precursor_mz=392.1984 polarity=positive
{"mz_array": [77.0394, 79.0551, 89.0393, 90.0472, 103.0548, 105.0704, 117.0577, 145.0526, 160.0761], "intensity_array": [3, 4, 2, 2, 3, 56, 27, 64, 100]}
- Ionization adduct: [M+H]+
- Candidate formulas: C16H31ClN5O2P (+1.9 ppm), C23H25N3O3 (+3.9 ppm), C13H31F2N5O2S2 (+6.1 ppm), C15H32F2NO6P (-6.2 ppm), C12H27F2N5O7 (+8.4 ppm); 78 CHNOPSFCl formulas within 10 ppm
- Based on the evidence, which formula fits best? C23H25N3O3
- Assign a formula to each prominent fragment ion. 160.0761 C10H10NO+; 145.0526 C9H7NO+; 117.0577 C8H7N+; 105.0704 C8H9+; 79.0551 C6H7+; 77.0394 C6H5+
- Diagnostic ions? 77.0394 = phenyl
- Substructure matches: amide, lactam, methoxy, benzene ring, indole
- SMILES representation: COc1ccc2[nH]cc(CC(=O)NC3CCN(Cc4ccc(C)cc4)C3=O)c2c1
- Library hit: 2-(5-methoxy-1H-indol-3-yl)-N-{1-[(4-methylphenyl)methyl]-2-oxopyrrolidin-3-yl}acetamide
- MS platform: Bruker timsTOF Pro 2
- CE: 60 eV
